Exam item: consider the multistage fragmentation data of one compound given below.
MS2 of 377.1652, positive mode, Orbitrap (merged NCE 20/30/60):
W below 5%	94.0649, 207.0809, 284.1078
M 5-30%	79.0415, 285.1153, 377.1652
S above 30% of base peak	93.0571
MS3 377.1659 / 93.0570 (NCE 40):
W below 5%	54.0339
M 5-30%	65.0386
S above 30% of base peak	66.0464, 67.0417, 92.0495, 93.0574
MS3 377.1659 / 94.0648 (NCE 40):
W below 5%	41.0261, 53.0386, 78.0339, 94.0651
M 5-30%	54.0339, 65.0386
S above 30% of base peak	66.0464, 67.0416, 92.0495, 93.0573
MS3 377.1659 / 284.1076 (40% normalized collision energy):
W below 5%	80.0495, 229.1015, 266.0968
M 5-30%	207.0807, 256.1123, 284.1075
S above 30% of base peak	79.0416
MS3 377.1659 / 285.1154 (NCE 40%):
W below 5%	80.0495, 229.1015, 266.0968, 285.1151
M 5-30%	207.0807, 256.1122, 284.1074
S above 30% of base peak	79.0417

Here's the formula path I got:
C26H21N2O+, minus C20H14NO gives C6H7N+
C26H21N2O+, minus C20H13NO gives C6H8N+
C26H21N2O+, minus C6H7N gives C20H14NO+
C26H21N2O+, minus C6H6N gives C20H15NO+
- Adduct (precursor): [M+H]+
- What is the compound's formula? C26H20N2O
- Which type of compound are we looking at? Benzenoids / Anthracenes
- Please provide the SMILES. O=C1c2ccccc2C(Cc2ccncc2)(Cc2ccncc2)c2ccccc21
